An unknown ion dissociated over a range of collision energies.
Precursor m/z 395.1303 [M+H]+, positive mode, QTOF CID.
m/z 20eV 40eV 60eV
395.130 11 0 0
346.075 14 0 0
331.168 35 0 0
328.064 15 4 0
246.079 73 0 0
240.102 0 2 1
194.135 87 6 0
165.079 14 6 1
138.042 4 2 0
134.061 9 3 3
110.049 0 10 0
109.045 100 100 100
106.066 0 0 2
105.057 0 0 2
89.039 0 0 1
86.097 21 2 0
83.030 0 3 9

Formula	C16H19FN6O3S
Smiles	CC(C)CC(NS(=O)(=O)Cc1ccccc1F)c1nc(-c2nnc[nH]2)no1
Name	1-(2-fluorophenyl)-N-{3-methyl-1-[3-(4H-1,2,4-triazol-3-yl)-1,2,4-oxadiazol-5-yl]butyl}methanesulfonamide
